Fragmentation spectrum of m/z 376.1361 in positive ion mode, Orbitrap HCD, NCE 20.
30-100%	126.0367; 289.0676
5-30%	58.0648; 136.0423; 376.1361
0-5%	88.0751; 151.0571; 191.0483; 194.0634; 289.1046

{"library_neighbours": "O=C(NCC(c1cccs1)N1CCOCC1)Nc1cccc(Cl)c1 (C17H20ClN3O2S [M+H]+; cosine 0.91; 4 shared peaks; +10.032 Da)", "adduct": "[M+H]+", "candidate_formulas": "C15H25N3O4S2 (+0.5 ppm), C14H23FN5O2PS (-1.6 ppm), C15H23ClFN5OS (-2.0 ppm), C14H20F2N5O3P (+4.4 ppm), C11H24F2N5O3PS (-4.6 ppm); 46 CHNOPSFCl formulas within 5 ppm", "formula": "C15H25N3O4S2", "fragments": "289.0676 C11H17N2O3S2+, 191.0483 C6H11N2O3S+, 151.0571 C9H11S+, 136.0423 C4H10NO2S+, 126.0367 C6H8NS+, 88.0751 C4H10NO+, 58.0648 C3H8N+", "neutral_losses": "C4H9NO (morpholine) to 289.0676", "rdbe": "5", "smiles": "CC(C)(NS(C)(=O)=O)C(=O)NCC(c1cccs1)N1CCOCC1"}
